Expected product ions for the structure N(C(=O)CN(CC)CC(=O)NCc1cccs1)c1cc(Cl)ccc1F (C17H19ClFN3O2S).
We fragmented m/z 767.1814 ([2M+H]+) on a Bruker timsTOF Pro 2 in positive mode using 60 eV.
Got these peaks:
ions = [(97.0110, 100), (113.0723, 4), (211.0918, 54), (212.0906, 12), (243.0729, 14)]
